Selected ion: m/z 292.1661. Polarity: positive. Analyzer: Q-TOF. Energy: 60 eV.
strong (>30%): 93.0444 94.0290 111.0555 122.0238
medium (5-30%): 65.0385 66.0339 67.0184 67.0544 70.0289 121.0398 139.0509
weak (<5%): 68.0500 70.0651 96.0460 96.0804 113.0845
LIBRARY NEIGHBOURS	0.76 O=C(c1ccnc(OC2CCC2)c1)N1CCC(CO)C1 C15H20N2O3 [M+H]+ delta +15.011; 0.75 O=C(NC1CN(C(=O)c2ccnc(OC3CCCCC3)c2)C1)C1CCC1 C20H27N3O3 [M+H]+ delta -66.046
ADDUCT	[M+H]+
CANDIDATE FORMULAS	C15H21N3O3 (+1.8 ppm), C10H21F4N3O2 (+6.3 ppm), C13H18FN7 (-6.7 ppm), C15H21F4N (-7.5 ppm); 14 CHNOPSFCl formulas within 10 ppm
FORMULA	C15H21N3O3
FRAGMENTS	122.0238 C6H4NO2+; 111.0555 C5H7N2O+; 94.0290 C5H4NO+
SMILES	O=C(NC1CCCC1N1CCC(O)C1)c1cc[nH]c(=O)c1
